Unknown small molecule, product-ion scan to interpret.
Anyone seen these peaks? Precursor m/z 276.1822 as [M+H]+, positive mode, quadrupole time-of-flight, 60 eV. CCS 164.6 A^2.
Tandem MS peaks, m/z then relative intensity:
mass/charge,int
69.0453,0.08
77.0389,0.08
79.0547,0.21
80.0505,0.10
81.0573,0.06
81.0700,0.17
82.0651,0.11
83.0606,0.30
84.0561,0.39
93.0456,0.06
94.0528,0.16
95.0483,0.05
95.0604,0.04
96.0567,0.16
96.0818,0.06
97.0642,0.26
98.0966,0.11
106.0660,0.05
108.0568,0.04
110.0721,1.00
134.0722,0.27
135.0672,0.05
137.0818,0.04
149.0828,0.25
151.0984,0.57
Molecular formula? C14H21N5O. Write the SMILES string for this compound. CC1=CCCN(C(=O)C2Cn3c(C)nnc3CN2C)C1.
